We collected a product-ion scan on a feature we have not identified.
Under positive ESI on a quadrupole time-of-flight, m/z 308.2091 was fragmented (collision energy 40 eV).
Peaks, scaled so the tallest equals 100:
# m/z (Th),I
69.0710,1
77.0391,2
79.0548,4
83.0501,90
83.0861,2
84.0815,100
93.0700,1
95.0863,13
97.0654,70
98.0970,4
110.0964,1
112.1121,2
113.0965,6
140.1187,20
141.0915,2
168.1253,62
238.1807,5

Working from [M+H]+: M = 308.2091 - 1.0073 = 307.2018 Da.
Exam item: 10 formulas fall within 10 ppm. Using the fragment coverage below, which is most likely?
C12H26FN5O3 -0.5 ppm, 99%
C13H30N3O3P -2.1 ppm, 98%
C15H25N5O2 +3.3 ppm, 100%
C12H29N5O2S -7.7 ppm, 82%
C15H25N5O2 is favoured by the fragmentation data (+3.3 ppm; RDBE 6).
So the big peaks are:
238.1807 C14H24NO2+, loss of CH2N4
168.1253 C7H14N5+, loss of C8H12O2
113.0965 C7H13O+, loss of C8H13N5O
97.0654 C6H9O+, loss of C9H17N5O
95.0863 C7H11+, loss of C8H15N5O2
84.0815 C5H10N+, loss of C10H16N4O2; tetrahydropyridinium (piperidine type)
83.0501 C5H7O+, loss of C10H19N5O
Likely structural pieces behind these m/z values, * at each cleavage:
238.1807 *CC1CCCCN1C(=O)C(C)C1CCOCC1
168.1253 *N1CCCCC1Cc1nn[nH]n1
113.0965 *C(C)C1CCOCC1
97.0654 *C(*)C1CCOCC1
Compound: 2-(oxan-4-yl)-1-{2-[(2H-1,2,3,4-tetrazol-5-yl)methyl]piperidin-1-yl}propan-1-one. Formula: C15H25N5O2. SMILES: CC(C(=O)N1CCCCC1Cc1nn[nH]n1)C1CCOCC1.
